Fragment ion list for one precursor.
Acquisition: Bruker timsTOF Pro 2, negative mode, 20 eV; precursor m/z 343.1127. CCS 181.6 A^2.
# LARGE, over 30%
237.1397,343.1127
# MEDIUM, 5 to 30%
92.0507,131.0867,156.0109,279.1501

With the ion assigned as [M-H]-, the free molecule has mass 343.1127 + 1.0073 = 344.1200.
There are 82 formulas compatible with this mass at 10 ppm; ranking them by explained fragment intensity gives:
C9H22FN6O3PS +1.2 ppm, 100%
C18H20N2O3S +1.5 ppm, 100%
C15H21FN2O4S -1.8 ppm, 100%
C12H21N6O2PS +4.5 ppm, 100%
C11H20N8OS2 -0.5 ppm, 92%
Fragment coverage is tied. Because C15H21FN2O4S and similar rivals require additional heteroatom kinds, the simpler C18H20N2O3S is chosen (+1.5 ppm; RDBE 10).
Annotated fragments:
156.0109 C6H6NO2S-, loss of C12H13NO
131.0867 C10H11-, loss of C8H8N2O3S
92.0507 C6H6N-, loss of C12H13NO3S
Formula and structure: C18H20N2O3S; O=C(CS(=O)(=O)c1ccccn1)NCC1(c2ccccc2)CCC1
